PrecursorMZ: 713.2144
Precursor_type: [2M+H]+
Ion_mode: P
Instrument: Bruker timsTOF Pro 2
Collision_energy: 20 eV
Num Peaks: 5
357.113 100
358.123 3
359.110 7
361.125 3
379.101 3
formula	C18H17ClN4O2
rdbe	12
